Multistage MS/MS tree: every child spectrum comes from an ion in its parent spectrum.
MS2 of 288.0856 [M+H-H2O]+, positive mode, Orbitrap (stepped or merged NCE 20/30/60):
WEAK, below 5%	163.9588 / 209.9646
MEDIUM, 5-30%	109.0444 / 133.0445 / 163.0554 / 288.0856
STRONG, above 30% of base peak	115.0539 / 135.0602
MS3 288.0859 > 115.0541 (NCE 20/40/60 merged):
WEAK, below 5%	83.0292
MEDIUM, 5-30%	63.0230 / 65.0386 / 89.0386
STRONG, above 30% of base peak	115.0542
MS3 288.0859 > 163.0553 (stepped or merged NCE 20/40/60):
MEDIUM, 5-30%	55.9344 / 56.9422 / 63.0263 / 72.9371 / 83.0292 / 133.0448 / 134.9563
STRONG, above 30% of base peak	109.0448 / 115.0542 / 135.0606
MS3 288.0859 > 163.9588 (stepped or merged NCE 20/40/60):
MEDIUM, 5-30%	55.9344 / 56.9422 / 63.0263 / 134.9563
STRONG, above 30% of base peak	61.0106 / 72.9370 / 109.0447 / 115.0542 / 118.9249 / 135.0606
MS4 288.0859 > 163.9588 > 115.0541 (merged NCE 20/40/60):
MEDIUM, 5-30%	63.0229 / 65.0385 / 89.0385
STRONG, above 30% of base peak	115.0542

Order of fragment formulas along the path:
C16H15FNOS+ -(C7H8FNOS)-> C9H7+
C16H15FNOS+ -(C6H7NS)-> C10H8FO+
formula: C16H16FNO2S
smiles: O=C(NCC(O)c1cccs1)C1(c2ccc(F)cc2)CC1
